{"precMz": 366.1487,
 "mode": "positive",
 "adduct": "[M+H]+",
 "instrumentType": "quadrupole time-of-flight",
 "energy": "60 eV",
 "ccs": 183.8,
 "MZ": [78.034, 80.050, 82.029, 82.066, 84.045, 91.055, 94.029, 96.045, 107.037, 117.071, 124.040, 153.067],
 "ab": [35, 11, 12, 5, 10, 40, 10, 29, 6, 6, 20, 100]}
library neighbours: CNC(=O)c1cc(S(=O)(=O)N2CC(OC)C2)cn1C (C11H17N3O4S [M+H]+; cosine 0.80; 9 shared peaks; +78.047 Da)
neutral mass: 365.1409
formula: C17H23N3O4S
fragments: 107.037 C6H5NO+, 91.055 C7H7+, 84.045 C4H6NO+, 80.050 C5H6N+, 78.034 C5H4N+
name: 4-[(2-hydroxy-3-phenylpropyl)(methyl)sulfamoyl]-N,1-dimethyl-1H-pyrrole-2-carboxamide
smiles: c1c(S(=O)(=O)N(C)CC(O)Cc2ccccc2)cn(C)c1C(=O)NC
